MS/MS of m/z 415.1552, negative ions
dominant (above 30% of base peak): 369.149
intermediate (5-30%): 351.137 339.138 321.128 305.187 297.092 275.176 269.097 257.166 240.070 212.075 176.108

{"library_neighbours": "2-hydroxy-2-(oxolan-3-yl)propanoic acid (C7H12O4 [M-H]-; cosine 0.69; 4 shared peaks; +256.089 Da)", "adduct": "[M+HCOO]-", "formula": "C17H26N2O5S", "fragments": "369.149 C17H25N2O5S-, 339.138 C16H23N2O4S-, 321.128 C16H21N2O3S-, 297.092 C13H17N2O4S-, 212.075 C10H14NO2S-", "smiles": "CC(C)CNS(=O)(=O)c1ccc(C(=O)N2CCC(CO)C(O)C2)cc1", "name": "4-[3-hydroxy-4-(hydroxymethyl)piperidine-1-carbonyl]-N-(2-methylpropyl)benzene-1-sulfonamide", "instrument": "Bruker timsTOF Pro 2", "collision_energy": "40 eV", "ccs": "192.7"}
